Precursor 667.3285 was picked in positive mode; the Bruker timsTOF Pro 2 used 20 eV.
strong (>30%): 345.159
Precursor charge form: [2M+Na]+
Neutral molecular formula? C17H23FN2O3
